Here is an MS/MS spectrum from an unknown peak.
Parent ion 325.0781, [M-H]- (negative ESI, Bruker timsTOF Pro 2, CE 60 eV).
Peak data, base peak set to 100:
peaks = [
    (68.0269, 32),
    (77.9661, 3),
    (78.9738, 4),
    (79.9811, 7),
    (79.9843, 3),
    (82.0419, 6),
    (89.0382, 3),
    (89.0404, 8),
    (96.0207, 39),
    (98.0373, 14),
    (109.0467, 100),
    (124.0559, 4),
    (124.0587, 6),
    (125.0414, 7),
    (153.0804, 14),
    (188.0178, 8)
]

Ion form [M-H]-; neutral M computed as 325.0781 + 1.0073 = 326.0854.
Against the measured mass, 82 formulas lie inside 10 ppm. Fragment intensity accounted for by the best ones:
C13H15FN4O3S +1.5 ppm, 100%
C10H16F2N4O4S -2.0 ppm, 97%
C11H17F2N2O5P +3.3 ppm, 100%
C9H14F3N6O2P -4.4 ppm, 100%
Both C13H15FN4O3S and C11H17F2N2O5P annotate the same product ions, yet the formula is C13H15FN4O3S (+1.5 ppm, RDBE 8).
Fragment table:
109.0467 C7H6F-, loss of C6H8N4O3S
96.0207 C3H2N3O-, loss of C10H12FNO2S
79.9811 H2NO2S-, loss of C13H12FN3O
78.9738 HNO2S-, loss of C13H13FN3O
68.0269 C2H2N3-, loss of C11H12FNO3S
Compound: Cc1ccc(F)cc1S(=O)(=O)NC1CCOC1c1ncn[nH]1; Formula: C13H15FN4O3S
